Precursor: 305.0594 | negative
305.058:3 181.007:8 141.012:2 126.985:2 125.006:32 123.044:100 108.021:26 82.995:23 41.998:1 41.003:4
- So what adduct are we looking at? [M-H]-
- Elemental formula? C14H14N2O4S
- Rings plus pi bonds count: 9
- Structure, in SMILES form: COc1ccccc1OCC(=O)NNC(=O)c1cccs1
- MS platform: Orbitrap ID-X
- CE: NCE 30
